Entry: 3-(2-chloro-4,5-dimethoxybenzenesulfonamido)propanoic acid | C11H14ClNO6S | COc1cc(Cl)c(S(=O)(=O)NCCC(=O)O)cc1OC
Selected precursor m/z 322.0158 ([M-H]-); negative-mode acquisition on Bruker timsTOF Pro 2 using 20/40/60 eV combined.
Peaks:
m/z (Th)  Abund (%)  annotation
322.017  14  C11H13ClNO6S-
249.995  100  C8H9ClNO4S-
234.972  13
183.971  13
171.009  20
155.986  31
77.966  9  NO2S-
Ion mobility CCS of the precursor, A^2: 165.5
